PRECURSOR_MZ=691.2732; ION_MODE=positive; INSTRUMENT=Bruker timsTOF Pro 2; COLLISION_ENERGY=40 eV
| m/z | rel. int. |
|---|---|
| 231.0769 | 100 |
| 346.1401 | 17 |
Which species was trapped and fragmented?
[2M+H]+
State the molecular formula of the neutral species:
C17H19N3O5
Inferred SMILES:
O=C(O)C1CCCN1C(=O)c1ccc(OCc2noc(CC)n2)cc1
